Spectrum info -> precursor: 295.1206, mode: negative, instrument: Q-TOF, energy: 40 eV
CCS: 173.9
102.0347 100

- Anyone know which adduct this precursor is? [M-H]-
- Neutral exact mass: 296.1273
- Composition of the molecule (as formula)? C16H16N4O2
- Exercise: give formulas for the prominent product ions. 102.0347 C7H4N-
- Molecular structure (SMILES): Cn1cc(C2OCCC2NC(=O)c2ccc(C#N)cc2)cn1
